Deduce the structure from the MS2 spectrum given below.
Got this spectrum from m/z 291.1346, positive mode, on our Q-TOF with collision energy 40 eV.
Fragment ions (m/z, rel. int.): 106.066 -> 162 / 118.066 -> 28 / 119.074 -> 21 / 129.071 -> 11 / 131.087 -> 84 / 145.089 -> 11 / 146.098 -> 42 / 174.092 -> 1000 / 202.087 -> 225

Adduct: [M+H]+
Precursor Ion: C15H19N2O4+
Formula: C15H18N2O4
Smiles: CC(NC(=O)Cc1ccc(N2CCCC2=O)cc1)C(=O)O
Name: (2S)-2-{2-[4-(2-oxopyrrolidin-1-yl)phenyl]acetamido}propanoic acid
